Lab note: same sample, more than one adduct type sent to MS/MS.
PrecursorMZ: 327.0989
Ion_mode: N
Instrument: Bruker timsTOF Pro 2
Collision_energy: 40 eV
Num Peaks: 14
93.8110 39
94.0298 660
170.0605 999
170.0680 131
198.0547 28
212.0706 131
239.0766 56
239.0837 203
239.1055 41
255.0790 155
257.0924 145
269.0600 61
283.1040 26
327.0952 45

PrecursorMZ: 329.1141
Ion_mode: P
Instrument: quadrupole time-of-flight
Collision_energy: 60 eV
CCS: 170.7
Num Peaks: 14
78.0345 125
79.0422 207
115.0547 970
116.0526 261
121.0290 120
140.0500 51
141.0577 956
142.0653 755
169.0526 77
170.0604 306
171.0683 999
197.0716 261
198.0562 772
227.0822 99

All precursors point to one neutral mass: 328.1062 from 327.0989 as [M-H]-; 328.1068 from 329.1141 as [M+H]+.
1. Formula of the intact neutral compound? C17H16N2O5
2. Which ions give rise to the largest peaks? from the [M+H]+ precursor, 198.0562 C12H8NO2+, 171.0683 C11H9NO+, 170.0604 C11H8NO+, 142.0653 C10H8N+, 141.0577 C10H7N+
3. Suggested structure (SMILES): O=C(O)C1CN(C(=O)c2ccc(Oc3cccnc3)cc2)CCO1
